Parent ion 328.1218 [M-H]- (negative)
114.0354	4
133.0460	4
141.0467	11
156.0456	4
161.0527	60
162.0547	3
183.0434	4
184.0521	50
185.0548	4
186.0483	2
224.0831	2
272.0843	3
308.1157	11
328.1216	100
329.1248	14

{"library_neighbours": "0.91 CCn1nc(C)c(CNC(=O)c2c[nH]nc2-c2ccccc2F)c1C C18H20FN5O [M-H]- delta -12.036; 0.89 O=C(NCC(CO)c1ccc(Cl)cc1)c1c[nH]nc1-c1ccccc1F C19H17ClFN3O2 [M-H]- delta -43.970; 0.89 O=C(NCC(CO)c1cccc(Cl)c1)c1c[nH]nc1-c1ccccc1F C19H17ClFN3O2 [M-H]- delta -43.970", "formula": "C16H16FN5O2", "fragments": "308.1157 C16H14N5O2-; 184.0521 C10H6N3O-; 161.0527 C9H6FN2-; 156.0456 C10H6NO-", "smiles": "Cc1noc(CCCNC(=O)c2c[nH]nc2-c2ccccc2F)n1", "instrument": "Bruker timsTOF Pro 2", "collision_energy": "stepped 20/40/60 eV", "ccs": "181.7"}
